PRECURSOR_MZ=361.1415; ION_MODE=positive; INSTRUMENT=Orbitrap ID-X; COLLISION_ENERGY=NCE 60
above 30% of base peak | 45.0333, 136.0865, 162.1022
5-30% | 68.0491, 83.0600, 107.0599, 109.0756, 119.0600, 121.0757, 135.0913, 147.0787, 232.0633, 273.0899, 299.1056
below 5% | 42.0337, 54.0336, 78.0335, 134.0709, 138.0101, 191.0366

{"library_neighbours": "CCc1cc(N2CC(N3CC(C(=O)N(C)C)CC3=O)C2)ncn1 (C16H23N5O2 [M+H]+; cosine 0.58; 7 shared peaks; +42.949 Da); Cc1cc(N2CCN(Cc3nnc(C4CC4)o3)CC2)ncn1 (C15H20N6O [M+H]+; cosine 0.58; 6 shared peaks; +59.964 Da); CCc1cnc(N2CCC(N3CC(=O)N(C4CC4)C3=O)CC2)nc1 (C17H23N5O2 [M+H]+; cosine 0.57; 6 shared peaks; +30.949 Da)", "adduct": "[M+H]+", "candidate_formulas": "C13H21ClF4N4O (+0.6 ppm), C12H21F4N4O2P (+1.1 ppm), C18H21ClN4O2 (-3.0 ppm), C14H30FO3PS2 (-4.4 ppm); 52 CHNOPSFCl formulas within 5 ppm", "formula": "C18H21ClN4O2", "class": "Pyrazoles", "smiles": "Cc1cc(NCCOCCO)n2nc(-c3ccc(Cl)cc3)c(C)c2n1"}
